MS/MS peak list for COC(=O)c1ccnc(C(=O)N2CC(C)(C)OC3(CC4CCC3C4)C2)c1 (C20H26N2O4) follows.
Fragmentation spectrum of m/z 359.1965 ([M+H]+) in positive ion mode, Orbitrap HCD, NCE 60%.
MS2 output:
> 30 %: [106.0288 [C6H4NO+]	79.0542 [C6H7+]]
5–30 %: [78.0339 [C5H4N+]	125.0962 [C8H13O+]	107.0856 [C8H11+]	67.0543 [C5H7+]	55.0543 [C4H7+]	90.0339 [C6H4N+]	105.0448 [C6H5N2+]	189.1024 [C11H13N2O+]	108.0445 [C6H6NO+]	84.0808 [C5H10N+]]
